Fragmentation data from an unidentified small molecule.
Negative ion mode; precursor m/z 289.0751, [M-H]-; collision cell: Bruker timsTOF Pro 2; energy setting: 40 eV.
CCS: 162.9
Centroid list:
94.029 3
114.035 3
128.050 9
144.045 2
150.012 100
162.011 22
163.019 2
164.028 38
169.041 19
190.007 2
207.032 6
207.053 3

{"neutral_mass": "290.0822", "fragments": "164.028 C9H7ClN-; 162.011 C9H5ClN-; 150.012 C8H5ClN-", "formula": "C15H15ClN2O2", "groups": "amide; methoxy; benzene ring; indole; aryl chloride; alkyne", "name": "2-(4-chloro-1H-indol-3-yl)-N-(1-methoxybut-3-yn-2-yl)acetamide", "smiles": "C#CC(COC)NC(=O)Cc1c[nH]c2cccc(Cl)c12"}
